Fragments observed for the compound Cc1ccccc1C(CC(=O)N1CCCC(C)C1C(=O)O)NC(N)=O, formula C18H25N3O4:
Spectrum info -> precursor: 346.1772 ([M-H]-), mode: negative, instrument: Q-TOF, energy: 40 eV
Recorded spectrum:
Ion m/z | 142.088 | 140.108 | 143.051 | 166.087 | 214.160
norm. int. | 100 | 9 | 7 | 3 | 2
annotation | C7H12NO2- | C8H14NO- | C10H7O- | C9H12NO2- | C15H20N-
CCS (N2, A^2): 183.4
